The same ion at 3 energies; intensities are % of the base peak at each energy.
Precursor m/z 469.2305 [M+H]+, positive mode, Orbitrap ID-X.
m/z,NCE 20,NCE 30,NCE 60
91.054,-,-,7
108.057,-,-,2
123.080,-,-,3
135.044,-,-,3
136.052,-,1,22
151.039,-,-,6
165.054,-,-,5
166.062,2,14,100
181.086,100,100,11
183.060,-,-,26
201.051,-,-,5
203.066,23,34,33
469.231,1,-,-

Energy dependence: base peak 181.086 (C10H13O3+) at low CE -> 166.062 (C9H10O3+) at high CE.
FRAGMENTS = 203.066 C13H9F2+, 183.060 C13H8F+, 181.086 C10H13O3+, 166.062 C9H10O3+, 136.052 C8H8O2+
FORMULA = C27H30F2N2O3
SMILES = COc1ccc(CN2CCN(C(c3ccc(F)cc3)c3ccc(F)cc3)CC2)c(OC)c1OC
NAME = lomerizine
